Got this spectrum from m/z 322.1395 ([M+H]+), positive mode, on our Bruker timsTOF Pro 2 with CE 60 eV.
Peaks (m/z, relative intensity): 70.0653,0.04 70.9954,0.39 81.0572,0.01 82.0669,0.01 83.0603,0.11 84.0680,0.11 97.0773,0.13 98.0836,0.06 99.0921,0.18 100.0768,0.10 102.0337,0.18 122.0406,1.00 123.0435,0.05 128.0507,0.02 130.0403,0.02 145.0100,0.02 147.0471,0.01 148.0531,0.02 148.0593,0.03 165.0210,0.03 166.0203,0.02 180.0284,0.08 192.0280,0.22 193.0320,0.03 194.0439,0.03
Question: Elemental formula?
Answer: C16H20FN3OS
Question: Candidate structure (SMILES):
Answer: OCCN1CCN(Cc2csc(-c3ccccc3F)n2)CC1
